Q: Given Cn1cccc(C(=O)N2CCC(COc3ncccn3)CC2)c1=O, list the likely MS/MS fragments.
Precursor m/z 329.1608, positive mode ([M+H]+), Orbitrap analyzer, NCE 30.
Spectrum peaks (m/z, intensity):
136.039/66
153.066/5
154.050/100
165.066/15
233.129/30
